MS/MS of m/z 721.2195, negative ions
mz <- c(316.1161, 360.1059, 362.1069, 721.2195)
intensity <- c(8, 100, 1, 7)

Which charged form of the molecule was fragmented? [2M-H]-. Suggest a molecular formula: C19H17F2NO4. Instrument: Bruker timsTOF Pro 2. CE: 20 eV. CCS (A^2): 257.1.
